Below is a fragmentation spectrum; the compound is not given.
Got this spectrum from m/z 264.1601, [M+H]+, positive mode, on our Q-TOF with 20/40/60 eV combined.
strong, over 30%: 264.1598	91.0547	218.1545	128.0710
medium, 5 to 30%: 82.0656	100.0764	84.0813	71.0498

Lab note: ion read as [M+H]+, so M = 264.1601 - 1.0073 = 263.1528 Da.
Only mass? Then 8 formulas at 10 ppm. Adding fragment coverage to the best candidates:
C12H22FNO4 -1.8 ppm, 65%
C15H21NO3 +2.6 ppm, 100%
C13H18FN5 -6.8 ppm, 72%
For C15H21NO3, m/z 128.0710 corresponds to C6H10NO2+; C13H18FN5 offers no such fragment.
The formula C15H21NO3 best accounts for the observed fragments, at +2.6 ppm and RDBE 6.
Subformula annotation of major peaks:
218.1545 C14H20NO+, loss of formic acid (or H2O + CO) (CH2O2)
128.0710 C6H10NO2+, loss of C9H12O
100.0764 C5H10NO+, loss of C10H12O2
91.0547 C7H7+, loss of C8H15NO3; benzyl/tropylium
84.0813 C5H10N+, loss of C10H12O3
82.0656 C5H8N+, loss of C10H14O3
71.0498 C4H7O+, loss of C11H15NO2
Fragment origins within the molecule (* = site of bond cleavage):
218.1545 *CN1CCC(OCCCc2ccccc2)C1
128.0710 *C1CCN(CC(=O)O)C1
91.0547 *Cc1ccccc1
84.0813 *CN1CCC(*)C1
Note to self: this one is O=C(O)CN1CCC(OCCCc2ccccc2)C1, C15H21NO3.
